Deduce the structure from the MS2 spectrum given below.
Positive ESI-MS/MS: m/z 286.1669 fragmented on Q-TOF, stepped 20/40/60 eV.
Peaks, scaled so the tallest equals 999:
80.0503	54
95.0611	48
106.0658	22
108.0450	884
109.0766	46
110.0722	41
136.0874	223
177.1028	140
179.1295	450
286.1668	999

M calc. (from [M+H]+): 286.1669 - 1.0073 = 285.1596 Da
Formula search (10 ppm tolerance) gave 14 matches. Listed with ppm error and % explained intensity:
C12H20FN5O2 -1.7 ppm, 100%
C15H19N5O +2.3 ppm, 100%
C13H24N3O2P -3.5 ppm, 100%
Tied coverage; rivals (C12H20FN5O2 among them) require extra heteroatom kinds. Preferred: C15H19N5O, +2.3 ppm, RDBE 9.
Proposed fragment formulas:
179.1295 C9H15N4+, loss of C6H5NO
177.1028 C10H13N2O+, loss of C5H7N3
136.0874 C7H10N3+, loss of C8H10N2O
108.0450 C6H6NO+, loss of C9H14N4
80.0503 C5H6N+, loss of C10H14N4O
Observed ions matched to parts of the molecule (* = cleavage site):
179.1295 *N1CCN(c2ccnc(C)n2)CC1
177.1028 *CCN(CC*)C(=O)c1cc[nH]c1C
108.0450 *C(=O)c1cc[nH]c1C
80.0503 *c1cc[nH]c1C
Our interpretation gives 2-methyl-4-[4-(2-methyl-1H-pyrrole-3-carbonyl)piperazin-1-yl]pyrimidine (C15H19N5O): n1ccc(N2CCN(C(=O)c3cc[nH]c3C)CC2)nc1C
